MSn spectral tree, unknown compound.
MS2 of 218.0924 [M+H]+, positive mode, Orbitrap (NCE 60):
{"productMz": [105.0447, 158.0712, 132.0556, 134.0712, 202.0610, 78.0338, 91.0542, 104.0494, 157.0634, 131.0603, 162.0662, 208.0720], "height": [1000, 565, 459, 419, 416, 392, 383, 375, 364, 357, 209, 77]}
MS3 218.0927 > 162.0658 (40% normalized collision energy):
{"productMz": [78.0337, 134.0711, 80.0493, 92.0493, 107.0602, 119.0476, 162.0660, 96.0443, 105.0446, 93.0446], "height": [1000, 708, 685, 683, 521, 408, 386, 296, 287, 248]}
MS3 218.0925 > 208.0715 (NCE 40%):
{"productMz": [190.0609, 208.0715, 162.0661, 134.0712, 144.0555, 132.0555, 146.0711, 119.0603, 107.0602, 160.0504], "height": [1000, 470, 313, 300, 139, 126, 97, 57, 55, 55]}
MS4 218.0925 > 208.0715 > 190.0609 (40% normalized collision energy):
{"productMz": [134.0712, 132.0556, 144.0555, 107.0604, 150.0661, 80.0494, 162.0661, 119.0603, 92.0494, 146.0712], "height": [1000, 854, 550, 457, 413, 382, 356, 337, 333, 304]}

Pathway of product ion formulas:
C11H12N3O2+ -(C3H4O)-> C8H8N3O+
Q: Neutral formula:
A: C11H11N3O2
Q: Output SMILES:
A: n1c(C2CC2)cc(C(=O)O)c2cnn(C)c12
